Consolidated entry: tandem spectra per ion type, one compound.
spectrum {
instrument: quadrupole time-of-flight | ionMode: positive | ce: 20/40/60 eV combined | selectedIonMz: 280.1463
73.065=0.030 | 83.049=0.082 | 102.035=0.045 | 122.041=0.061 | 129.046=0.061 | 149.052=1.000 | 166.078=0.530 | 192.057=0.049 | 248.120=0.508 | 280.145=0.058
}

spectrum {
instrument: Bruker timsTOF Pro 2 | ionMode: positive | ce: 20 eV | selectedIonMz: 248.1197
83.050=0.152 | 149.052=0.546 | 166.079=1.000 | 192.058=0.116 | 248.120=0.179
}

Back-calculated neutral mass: 279.1390 from 280.1463 as [M+H]+; 279.1386 from 248.1197 as [M+H-CH3OH]+.
FORMULA: C14H18FN3O2
FRAGMENTS: from the [M+H-CH3OH]+ precursor, 192.058 C9H7FN3O+; 166.079 C8H9FN3+; 149.052 C8H6FN2+; 83.050 C5H7O+
SMILES: COC(C)(C)CC(=O)NCc1nc2c(F)cccc2[nH]1
